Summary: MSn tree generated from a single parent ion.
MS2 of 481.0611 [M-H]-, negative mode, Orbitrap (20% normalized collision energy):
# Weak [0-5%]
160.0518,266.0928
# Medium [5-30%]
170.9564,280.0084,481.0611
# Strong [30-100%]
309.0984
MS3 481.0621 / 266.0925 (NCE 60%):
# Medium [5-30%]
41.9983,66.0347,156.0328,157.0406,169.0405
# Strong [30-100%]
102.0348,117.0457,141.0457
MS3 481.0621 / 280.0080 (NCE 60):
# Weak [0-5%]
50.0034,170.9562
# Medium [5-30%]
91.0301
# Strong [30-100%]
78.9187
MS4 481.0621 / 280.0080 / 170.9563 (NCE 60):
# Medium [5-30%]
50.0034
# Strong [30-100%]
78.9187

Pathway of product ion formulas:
C21H18BrN6O3-, minus C6H6BrN3O gives C15H12N3O2-
C21H18BrN6O3-, minus C10H7N3O2 gives C11H11BrN3O-, minus C6H7NO gives C5H4BrN2-
Q: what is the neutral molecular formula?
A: C21H19BrN6O3
Q: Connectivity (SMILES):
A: NC(=O)c1nn(CC(=O)N2C(C(=O)Nc3cccc(Br)n3)CC3CC32)c2ccccc12
Q: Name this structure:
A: Complement factor D-IN-1
